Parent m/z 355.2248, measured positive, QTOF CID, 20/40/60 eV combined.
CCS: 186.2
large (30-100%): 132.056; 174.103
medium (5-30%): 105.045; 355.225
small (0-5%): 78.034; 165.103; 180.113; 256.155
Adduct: [M+H]+
Formula: C19H26N6O
Smiles: CC(C)n1ncc2cc(CNC3CCCOC3c3nccn3C)cnc21
